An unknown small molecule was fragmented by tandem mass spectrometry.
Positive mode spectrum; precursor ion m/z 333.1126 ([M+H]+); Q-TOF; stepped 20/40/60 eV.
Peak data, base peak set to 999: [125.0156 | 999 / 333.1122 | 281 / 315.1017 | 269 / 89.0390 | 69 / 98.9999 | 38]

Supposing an [M+H]+ ion, M works out to 333.1126 - 1.0073 = 332.1053 Da.
formula_candidates=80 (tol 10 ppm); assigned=C16H17ClN4O2; error=+4.0 ppm; rdbe=10
Product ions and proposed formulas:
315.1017 C16H16ClN4O+, loss of water (H2O)
125.0156 C7H6Cl+, loss of C9H12N4O2; chlorobenzyl
89.0390 C7H5+, loss of C9H13ClN4O2
Parts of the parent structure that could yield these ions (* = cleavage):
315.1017 *C(C)(C)Cn1cnc2c(cnn2Cc2ccc(Cl)cc2)c1=O
125.0156 *Cc1ccc(Cl)cc1
89.0390 *Cc1ccc(*)cc1
Formula C16H17ClN4O2 - structure CC(C)(O)Cn1cnc2c(cnn2Cc2ccc(Cl)cc2)c1=O.
